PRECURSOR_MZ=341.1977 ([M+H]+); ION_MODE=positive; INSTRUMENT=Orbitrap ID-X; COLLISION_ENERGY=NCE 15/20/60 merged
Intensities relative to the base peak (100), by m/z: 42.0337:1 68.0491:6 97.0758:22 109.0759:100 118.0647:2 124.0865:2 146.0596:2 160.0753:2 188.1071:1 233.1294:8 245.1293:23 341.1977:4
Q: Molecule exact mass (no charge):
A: 340.1899
Q: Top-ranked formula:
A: C19H24N4O2
Q: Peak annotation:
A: 245.1293 C14H17N2O2+; 233.1294 C13H17N2O2+; 109.0759 C6H9N2+; 97.0758 C5H9N2+
Q: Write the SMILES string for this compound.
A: c1ccc2c(ccn2C(C)C)c1OCC(=O)NCc1c(C)n[nH]c1C
